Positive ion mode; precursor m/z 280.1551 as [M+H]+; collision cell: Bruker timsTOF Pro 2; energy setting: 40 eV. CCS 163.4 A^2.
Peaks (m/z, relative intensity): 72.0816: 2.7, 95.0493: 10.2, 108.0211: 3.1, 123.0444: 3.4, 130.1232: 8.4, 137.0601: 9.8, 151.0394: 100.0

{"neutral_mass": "279.1471", "formula": "C15H21NO4", "fragments": "151.0394 C8H7O3+, 137.0601 C8H9O2+, 95.0493 C6H7O+", "smiles": "COc1ccc(C(=O)N2CC(C)(C)OCC2C)c(O)c1"}
